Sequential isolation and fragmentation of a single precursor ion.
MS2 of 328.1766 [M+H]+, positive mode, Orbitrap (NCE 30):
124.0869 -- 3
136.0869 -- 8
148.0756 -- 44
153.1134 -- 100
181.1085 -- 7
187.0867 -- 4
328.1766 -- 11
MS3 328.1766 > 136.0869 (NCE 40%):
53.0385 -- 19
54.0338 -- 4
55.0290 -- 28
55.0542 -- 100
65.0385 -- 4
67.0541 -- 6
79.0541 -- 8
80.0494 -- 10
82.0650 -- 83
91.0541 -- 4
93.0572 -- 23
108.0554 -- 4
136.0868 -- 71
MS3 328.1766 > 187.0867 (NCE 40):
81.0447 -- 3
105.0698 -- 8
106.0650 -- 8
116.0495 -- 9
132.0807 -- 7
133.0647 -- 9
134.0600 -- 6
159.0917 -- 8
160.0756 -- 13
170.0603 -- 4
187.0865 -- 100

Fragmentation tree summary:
C17H22N5O2+ -(C10H12N2O2)-> C7H10N3+
C17H22N5O2+ -(C6H11N3O)-> C11H11N2O+
Q: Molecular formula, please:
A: C17H21N5O2
Q: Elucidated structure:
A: O=C(NCc1nnc2n1CCCC2)C1NCCOc2ccccc21
